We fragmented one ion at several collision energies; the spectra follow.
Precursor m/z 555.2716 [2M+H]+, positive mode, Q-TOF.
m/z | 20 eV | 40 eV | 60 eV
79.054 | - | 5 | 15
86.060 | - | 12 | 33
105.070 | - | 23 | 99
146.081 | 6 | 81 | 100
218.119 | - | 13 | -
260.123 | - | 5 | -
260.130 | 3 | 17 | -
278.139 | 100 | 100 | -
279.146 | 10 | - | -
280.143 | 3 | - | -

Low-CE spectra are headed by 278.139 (C15H20NO4+); high-CE spectra are headed by 146.081 (C6H12NO3+).
Fragments: 278.139 C15H20NO4+, 260.130 C15H18NO3+, 218.119 C13H16NO2+, 146.081 C6H12NO3+, 105.070 C8H9+, 86.060 C4H8NO+, 79.054 C6H7+
Formula: C15H19NO4
Smiles: CC(C(=O)N1CCOCC1CC(=O)O)c1ccccc1
